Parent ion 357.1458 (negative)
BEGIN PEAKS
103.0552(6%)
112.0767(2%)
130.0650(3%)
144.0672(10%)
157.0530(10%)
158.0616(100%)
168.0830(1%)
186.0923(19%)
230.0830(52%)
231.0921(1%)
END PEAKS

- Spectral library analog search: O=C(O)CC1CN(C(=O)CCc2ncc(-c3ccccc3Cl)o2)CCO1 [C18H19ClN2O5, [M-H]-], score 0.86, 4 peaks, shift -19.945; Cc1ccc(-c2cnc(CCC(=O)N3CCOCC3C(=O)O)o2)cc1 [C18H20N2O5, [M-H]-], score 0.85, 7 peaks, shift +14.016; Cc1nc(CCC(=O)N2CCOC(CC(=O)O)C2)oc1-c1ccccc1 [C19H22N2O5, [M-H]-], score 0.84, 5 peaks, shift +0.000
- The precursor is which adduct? [M-H]-
- Monoisotopic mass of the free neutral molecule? 358.1529
- Molecular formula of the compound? C19H22N2O5
- Ring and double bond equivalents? 10
- What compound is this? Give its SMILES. C(=O)(O)CC1CN(C(=O)CCCc2ncc(-c3ccccc3)o2)CCO1
- Instrument: Bruker timsTOF Pro 2
- CE: 40 eV
- Collision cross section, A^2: 185.4
